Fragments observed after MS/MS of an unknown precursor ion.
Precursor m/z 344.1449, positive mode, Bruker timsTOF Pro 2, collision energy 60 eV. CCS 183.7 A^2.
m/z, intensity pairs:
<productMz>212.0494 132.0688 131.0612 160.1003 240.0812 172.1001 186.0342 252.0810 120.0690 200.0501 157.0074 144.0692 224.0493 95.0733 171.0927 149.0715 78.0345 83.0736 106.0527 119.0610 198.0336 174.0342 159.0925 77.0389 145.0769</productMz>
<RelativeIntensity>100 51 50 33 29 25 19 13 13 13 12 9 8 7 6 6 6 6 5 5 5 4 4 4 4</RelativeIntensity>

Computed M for [M+H]+: 344.1449 - 1.0073 = 343.1376
Of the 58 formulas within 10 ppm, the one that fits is C15H22FN3O3S (+3.0 ppm, RDBE 6).
Going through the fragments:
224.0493 C9H10N3O2S+, loss of C6H13FO
106.0527 C6H6N2+, loss of C9H17FNO3S
95.0733 C6H9N+, loss of C9H14FN2O3S
83.0736 C5H9N+, loss of C10H14FN2O3S
Verdict: C1CCC(F)(CO)CN1c1ccc(S(=O)(=O)NCC2CC2)cn1 (formula C15H22FN3O3S).
